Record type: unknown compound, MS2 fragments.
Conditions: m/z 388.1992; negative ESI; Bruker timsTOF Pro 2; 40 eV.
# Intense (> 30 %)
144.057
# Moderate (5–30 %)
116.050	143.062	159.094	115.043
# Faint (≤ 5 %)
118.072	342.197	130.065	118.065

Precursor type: [M+HCOO]-. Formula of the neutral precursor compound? C18H25N5O2. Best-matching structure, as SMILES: C1CC(CNC(=O)NC(C)c2ccc(-n3ccnn3)cc2)(COC)C1.
